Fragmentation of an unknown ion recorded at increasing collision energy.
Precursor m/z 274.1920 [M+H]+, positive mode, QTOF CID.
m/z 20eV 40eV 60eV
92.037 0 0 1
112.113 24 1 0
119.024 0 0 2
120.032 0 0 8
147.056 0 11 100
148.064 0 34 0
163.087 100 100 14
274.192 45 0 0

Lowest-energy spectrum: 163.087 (C9H11N2O+) on top. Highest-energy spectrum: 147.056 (C8H7N2O+) on top.
Note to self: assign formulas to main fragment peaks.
163.087 C9H11N2O+; 148.064 C8H8N2O+; 147.056 C8H7N2O+; 112.113 C7H14N+
Give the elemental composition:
C16H23N3O
Molecule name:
3-cyclobutyl-N-[6-(propan-2-yl)pyridin-3-yl]azetidine-1-carboxamide
Report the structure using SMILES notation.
C1C(C2CCC2)CN1C(=O)Nc1ccc(C(C)C)nc1
